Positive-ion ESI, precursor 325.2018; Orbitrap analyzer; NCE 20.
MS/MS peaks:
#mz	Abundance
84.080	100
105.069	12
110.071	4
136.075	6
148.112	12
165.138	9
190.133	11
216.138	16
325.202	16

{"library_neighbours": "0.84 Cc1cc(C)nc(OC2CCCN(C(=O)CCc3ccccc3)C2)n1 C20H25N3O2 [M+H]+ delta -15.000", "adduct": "[M+H]+", "neutral_mass": "324.1950", "candidate_formulas": "C11H28N6O3S (+0.5 ppm), C15H29FO6 (-0.9 ppm), C19H24N4O (-1.5 ppm), C18H28O5 (+2.6 ppm), C12H21FN10 (+3.3 ppm); 11 CHNOPSFCl formulas within 5 ppm", "formula": "C19H24N4O", "precursor_ion": "C19H25N4O+", "smiles": "CC=Cc1cn(C2CN(C(=O)C(C)c3ccccc3)CC2C)nn1"}
